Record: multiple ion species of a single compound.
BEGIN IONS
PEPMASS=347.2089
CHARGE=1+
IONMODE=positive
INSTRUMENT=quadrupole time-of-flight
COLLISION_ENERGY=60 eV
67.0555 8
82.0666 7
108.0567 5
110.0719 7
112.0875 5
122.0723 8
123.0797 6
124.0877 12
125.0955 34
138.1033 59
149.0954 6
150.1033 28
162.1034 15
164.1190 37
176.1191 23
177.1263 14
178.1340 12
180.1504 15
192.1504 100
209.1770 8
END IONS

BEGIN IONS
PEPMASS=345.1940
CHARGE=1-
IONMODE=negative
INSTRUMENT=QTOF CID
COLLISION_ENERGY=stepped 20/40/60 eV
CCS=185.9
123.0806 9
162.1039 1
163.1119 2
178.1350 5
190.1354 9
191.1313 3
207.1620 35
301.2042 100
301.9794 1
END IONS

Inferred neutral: 346.2016 from 347.2089 as [M+H]+, 346.2013 from 345.1940 as [M-H]-
Deduce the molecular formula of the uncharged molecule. C18H26N4O3. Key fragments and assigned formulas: from the [M-H]- precursor, 301.2042 C17H25N4O-; 207.1620 C11H19N4-; 191.1313 C10H15N4-; 190.1354 C11H16N3-; 178.1350 C10H16N3-. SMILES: CC(C)c1nc(CC2CCN(C(=O)C3(C(=O)O)CC=CC3)CC2)n[nH]1.
